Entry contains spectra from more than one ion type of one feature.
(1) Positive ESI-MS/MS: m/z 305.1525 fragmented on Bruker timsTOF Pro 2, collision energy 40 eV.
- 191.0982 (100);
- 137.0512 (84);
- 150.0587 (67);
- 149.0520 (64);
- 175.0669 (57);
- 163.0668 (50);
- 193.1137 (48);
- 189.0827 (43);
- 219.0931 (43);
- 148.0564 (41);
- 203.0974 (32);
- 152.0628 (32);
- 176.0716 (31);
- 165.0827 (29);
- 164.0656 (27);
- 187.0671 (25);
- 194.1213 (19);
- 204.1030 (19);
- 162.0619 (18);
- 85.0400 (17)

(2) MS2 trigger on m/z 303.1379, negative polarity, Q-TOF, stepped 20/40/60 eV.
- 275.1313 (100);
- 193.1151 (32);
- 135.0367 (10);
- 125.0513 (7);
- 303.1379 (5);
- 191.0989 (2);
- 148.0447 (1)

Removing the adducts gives 304.1452 from 305.1525 as [M+H]+, 304.1452 from 303.1379 as [M-H]-.
{"formula": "C14H17FN6O", "fragments": "from the [M+H]+ precursor, 191.0982 C11H12FN2+, 175.0669 C10H8FN2+, 150.0587 C8H7FN2+, 149.0520 C8H6FN2+, 137.0512 C7H6FN2+", "smiles": "O=C(Cn1cnnn1)Nc1cc(F)ccc1N1CCCCC1"}
